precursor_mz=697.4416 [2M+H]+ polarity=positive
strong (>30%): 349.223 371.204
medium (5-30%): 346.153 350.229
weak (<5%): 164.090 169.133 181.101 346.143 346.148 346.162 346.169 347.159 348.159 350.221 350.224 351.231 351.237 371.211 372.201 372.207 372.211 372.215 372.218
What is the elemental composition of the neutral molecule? C18H28N4O3. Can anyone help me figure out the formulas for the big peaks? 349.223 C18H29N4O3+. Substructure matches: ester; urea; imidazole. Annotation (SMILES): CCNC(=O)NC1CCC(OC(=O)c2nc(C)n3c2CCCC3)CC1. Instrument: Bruker timsTOF Pro 2. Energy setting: 20 eV. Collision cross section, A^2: 269.7.
